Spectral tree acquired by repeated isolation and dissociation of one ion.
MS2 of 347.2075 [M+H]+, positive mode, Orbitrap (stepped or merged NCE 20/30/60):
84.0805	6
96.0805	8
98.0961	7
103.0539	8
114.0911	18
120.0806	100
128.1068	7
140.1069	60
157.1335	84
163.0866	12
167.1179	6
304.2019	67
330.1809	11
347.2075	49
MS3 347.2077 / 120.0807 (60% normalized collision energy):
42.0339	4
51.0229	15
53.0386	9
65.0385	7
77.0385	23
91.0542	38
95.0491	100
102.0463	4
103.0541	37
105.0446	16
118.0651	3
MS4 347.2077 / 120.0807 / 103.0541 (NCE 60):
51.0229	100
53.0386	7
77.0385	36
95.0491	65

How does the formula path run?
C18H27N4O3+, minus C10H17N3O3 gives C8H10N+, minus H3N gives C8H7+
Formula	C18H26N4O3
Smiles	NC(=O)NC(Cc1ccccc1)C(=O)NCC1CN2CCCC2CO1
